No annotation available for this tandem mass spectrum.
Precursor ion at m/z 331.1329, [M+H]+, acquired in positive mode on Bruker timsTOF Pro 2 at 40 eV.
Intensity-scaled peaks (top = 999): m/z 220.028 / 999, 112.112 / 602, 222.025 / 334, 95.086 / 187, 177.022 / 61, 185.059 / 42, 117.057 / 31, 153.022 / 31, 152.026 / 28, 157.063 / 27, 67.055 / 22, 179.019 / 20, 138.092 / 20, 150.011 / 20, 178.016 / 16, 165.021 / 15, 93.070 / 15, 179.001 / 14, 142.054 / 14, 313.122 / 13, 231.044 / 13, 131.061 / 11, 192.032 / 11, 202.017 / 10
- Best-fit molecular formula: C17H19ClN4O
- Identify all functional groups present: urea; benzene ring; pyrrolidine; pyrazole; aryl chloride
- Resolved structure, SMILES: O=C(Nc1ccn(-c2ccccc2Cl)n1)N1CC2CCCC2C1
